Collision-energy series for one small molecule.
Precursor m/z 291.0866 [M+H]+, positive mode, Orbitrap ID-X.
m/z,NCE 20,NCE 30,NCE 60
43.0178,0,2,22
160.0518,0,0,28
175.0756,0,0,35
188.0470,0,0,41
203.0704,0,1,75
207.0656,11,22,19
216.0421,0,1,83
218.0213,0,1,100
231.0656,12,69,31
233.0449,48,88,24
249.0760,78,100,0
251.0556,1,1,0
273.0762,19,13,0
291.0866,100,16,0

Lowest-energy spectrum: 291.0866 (C15H15O6+) on top. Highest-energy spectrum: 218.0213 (C11H6O5+) on top.
1. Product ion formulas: 273.0762 C15H13O5+, 249.0760 C13H13O5+, 233.0449 C12H9O5+, 231.0656 C13H11O4+, 218.0213 C11H6O5+, 216.0421 C12H8O4+, 207.0656 C11H11O4+, 203.0704 C12H11O3+
2. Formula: C15H14O6
3. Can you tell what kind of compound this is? Organoheterocyclic compounds > Naphthopyrans > Naphthopyranones
4. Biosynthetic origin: Polyketides; Naphthalenes
5. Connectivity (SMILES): COc1cc(O)cc2cc3c(c(O)c12)C(=O)CC(C)(O)O3
6. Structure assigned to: O8-Demethylfonsecin B
7. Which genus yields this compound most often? Aspergillus
